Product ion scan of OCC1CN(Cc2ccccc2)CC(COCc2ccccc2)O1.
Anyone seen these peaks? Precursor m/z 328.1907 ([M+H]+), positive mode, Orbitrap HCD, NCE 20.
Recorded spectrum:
91.0540 36 C7H7+
181.1010 3
218.1174 4 C13H16NO2+
236.1279 11 C13H18NO3+
255.1012 2
328.1902 100 C20H26NO3+
